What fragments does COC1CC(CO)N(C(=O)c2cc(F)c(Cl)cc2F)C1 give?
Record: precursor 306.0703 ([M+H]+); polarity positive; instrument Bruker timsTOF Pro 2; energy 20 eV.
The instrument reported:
m/z  相対強度  帰属
82.0655  152  C5H8N+
114.0923  125  C6H12NO+
174.9772  746  C7H2ClF2O+
192.0024  45  C7H5ClF2NO+
230.0194  28  C10H7ClF2NO+
248.0289  197  C10H9ClF2NO2+
256.0346  51  C12H9ClF2NO+
274.0449  420  C12H11ClF2NO2+
288.0602  404  C13H13ClF2NO2+
306.0706  999  C13H15ClF2NO3+
Ion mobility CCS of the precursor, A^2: 162.3
